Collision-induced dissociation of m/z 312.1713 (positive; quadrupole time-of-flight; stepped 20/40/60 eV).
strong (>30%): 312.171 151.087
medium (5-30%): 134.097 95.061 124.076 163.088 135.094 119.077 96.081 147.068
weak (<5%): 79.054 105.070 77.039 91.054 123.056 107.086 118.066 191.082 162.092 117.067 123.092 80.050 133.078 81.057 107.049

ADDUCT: [M+H]+
NEUTRAL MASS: 311.1634
PRECURSOR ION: C18H22N3O2+
FRAGMENTS: 151.087 C8H11N2O+; 134.097 C9H12N+; 95.061 C5H7N2+
DIAGNOSTIC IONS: 77.039 = phenyl
FORMULA: C18H21N3O2
RDBE: 10
GROUPS: amide, benzene ring, pyrimidine
SMILES: Cc1ccc(C)c(NC(=O)Cn2cnc3c(c2=O)CCCC3)c1
